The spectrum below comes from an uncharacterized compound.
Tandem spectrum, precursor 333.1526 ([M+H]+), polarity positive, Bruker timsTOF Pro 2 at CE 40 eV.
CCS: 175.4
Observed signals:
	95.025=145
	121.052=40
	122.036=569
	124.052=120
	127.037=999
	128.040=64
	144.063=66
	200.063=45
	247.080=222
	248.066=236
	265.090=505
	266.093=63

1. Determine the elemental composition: C17H18F2N4O
2. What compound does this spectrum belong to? 4-amino-N-cyclopentyl-N-[(2,5-difluorophenyl)methyl]pyrimidine-5-carboxamide
3. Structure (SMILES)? Nc1ncncc1C(=O)N(Cc1cc(F)ccc1F)C1CCCC1
